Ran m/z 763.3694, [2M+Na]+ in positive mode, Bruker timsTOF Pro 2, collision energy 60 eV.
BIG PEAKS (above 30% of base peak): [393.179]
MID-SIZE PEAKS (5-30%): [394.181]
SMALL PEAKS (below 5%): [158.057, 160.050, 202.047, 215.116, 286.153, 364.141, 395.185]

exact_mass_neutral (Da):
370.1893
Best-fit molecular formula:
C21H26N2O4
What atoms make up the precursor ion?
C42H52N4NaO8+
Assign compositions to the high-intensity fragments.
393.179 C21H26N2NaO4+
double_bond_equivalents:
10
Substructure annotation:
amide, methoxy, aniline nitrogen, benzene ring, piperazine
Annotated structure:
CCOc1ccccc1OCC(=O)N1CCN(c2ccccc2OC)CC1
